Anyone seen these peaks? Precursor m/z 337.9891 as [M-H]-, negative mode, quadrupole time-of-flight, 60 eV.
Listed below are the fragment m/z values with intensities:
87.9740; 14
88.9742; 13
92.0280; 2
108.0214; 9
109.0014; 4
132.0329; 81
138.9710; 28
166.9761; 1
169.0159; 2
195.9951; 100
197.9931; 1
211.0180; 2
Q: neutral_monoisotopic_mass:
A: 338.9959
Q: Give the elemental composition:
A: C10H8F3N3O3S2
Q: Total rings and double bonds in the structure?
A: 7
Q: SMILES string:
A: COc1ccc(S(=O)(=O)Nc2nnc(C(F)(F)F)s2)cc1
